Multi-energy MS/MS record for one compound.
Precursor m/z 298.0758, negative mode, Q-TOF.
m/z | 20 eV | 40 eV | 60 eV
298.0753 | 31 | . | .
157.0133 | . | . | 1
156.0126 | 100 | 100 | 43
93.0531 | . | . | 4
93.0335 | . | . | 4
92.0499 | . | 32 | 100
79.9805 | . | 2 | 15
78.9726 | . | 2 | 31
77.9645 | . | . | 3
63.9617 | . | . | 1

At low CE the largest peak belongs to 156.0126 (C6H6NO2S-); by high CE, 92.0499 (C6H6N-) is largest.
adduct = [M-H]-
fragments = 156.0126 C6H6NO2S-; 92.0499 C6H6N-; 79.9805 H2NO2S-; 78.9726 HNO2S-
formula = C13H17NO5S
smiles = O=C(O)C1(CNS(=O)(=O)c2ccccc2)CCOCC1
